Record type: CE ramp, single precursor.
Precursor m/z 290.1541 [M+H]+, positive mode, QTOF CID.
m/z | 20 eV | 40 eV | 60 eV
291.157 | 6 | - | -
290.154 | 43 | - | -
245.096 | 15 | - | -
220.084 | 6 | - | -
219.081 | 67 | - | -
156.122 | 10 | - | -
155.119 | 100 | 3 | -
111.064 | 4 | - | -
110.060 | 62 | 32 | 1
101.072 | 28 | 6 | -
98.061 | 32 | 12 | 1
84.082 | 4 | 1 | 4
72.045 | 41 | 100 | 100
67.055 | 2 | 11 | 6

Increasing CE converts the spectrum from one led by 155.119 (C8H15N2O+) to one led by 72.045 (C3H6NO+).
Proposed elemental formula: C12H23N3O3S. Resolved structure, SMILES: CN(C)C(=O)N1CCC(S(=O)(=O)N2CCCC2)CC1.
